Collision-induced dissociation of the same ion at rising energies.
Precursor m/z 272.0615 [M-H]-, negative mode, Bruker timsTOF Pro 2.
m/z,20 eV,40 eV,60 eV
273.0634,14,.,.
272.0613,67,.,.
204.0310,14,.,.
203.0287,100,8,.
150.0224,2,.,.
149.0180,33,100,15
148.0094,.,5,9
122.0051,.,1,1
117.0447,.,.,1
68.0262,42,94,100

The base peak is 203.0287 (C10H7N2OS-) when the collision energy is low and 68.0262 (C2H2N3-) when it is high.
{"fragments": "203.0287 C10H7N2OS-; 149.0180 C7H5N2S-; 68.0262 C2H2N3-", "formula": "C12H11N5OS", "smiles": "O=C(CCn1cncn1)Nc1nc2ccccc2s1"}
